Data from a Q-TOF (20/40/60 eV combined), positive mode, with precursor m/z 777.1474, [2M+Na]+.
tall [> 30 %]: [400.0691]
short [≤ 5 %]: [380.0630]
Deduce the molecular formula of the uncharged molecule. C18H11F4N3O2
